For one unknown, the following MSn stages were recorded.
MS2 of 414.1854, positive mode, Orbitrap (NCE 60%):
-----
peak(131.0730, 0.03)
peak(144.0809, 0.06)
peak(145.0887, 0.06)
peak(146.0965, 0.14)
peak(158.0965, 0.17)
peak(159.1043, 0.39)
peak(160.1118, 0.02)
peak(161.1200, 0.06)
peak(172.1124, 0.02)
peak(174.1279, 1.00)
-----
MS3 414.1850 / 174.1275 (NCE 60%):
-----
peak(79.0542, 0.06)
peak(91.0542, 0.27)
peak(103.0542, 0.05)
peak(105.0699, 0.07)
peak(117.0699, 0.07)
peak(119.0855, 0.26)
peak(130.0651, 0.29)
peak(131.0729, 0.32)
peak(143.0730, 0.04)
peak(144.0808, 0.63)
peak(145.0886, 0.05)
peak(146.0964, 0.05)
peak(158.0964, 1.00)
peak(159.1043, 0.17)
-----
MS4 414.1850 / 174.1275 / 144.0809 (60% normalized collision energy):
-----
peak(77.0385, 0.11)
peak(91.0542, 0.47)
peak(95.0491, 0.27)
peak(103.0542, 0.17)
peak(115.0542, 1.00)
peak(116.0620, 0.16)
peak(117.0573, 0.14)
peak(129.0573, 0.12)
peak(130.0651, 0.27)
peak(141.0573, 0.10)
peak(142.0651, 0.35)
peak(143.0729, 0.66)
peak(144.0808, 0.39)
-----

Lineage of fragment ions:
C22H28N3O3S+, minus C10H12N2O3S gives C12H16N+, minus C2H6 gives C10H10N+
{"adduct": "[M+H]+", "formula": "C22H27N3O3S", "smiles": "Cc1cc(C)c2c(c1)N(CC(=O)N1c3ccc(S(N)(=O)=O)cc3CC1C)CCC2"}
